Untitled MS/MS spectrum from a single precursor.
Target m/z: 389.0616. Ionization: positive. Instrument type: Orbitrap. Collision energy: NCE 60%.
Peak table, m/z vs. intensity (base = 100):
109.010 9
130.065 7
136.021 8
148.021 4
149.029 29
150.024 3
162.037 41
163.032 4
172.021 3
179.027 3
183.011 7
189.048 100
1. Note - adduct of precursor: [M+H]+
2. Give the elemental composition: C18H16N2O4S2
3. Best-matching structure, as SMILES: CS(=O)(=O)c1cccc(C(=O)OC2CN(c3nc4ccccc4s3)C2)c1
